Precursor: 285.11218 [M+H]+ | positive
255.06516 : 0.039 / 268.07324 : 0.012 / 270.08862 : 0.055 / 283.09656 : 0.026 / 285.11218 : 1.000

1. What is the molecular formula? C17H16O4
2. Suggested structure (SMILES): COc1c2ccoc2c(C(C)(C)C=C)c2oc(=O)ccc12
3. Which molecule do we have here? Furopinnarin
4. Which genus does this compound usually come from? Ruta
5. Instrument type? Orbitrap ID-X
6. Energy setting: NCE 20
